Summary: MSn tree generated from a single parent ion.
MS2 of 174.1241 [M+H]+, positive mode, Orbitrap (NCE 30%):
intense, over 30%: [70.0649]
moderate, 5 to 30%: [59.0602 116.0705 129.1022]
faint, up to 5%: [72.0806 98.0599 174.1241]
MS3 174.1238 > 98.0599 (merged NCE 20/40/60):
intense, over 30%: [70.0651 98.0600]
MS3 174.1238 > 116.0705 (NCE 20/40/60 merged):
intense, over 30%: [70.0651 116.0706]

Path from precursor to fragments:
C7H16N3O2+ -(C2H8N2O)-> C5H8NO+
C7H16N3O2+ -(C2H6N2)-> C5H10NO2+
Question: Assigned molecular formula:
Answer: C7H15N3O2
Question: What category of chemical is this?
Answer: Organic acids and derivatives > Carboxylic acids and derivatives > Amino acids, peptides, and analogues
Question: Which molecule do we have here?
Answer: N5-(1-Iminoethyl)ornithine
Question: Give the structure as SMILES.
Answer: CC(N)=NCCCC(N)C(=O)O
